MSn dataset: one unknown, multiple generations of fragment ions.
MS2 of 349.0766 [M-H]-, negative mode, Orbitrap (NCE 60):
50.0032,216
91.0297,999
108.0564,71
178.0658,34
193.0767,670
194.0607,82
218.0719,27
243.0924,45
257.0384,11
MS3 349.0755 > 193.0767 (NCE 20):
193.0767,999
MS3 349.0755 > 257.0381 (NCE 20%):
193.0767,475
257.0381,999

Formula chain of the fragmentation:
C18H13N4O2S- -(C5H4N2)-> C13H9N2O2S-
formula: C18H14N4O2S
class: Benzenoids > Benzene and substituted derivatives > Biphenyls and derivatives
smiles: c1ccc(N)nc1NS(=O)(=O)c1ccc(-c2ccc(C#N)cc2)cc1
